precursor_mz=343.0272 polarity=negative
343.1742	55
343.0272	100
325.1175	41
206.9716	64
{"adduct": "[M+Cl]-", "formula": "C12H10ClFN6O", "precursor_ion": "C12H10Cl2FN6O-", "smiles": "Nc1nnnn1NCc1ccc(-c2ccc(F)c(Cl)c2)o1", "instrument": "Orbitrap ID-X", "collision_energy": "stepped or merged NCE 15/20/60"}
